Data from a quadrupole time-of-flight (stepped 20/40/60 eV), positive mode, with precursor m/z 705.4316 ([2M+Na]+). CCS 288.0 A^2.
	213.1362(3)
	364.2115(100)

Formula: C19H27N5O
Name: 4-(2,5-dimethylphenyl)-N-(3-ethyl-1-methyl-1H-pyrazol-4-yl)piperazine-1-carboxamide
Smiles: c1(C)ccc(C)cc1N1CCN(C(=O)Nc2cn(C)nc2CC)CC1
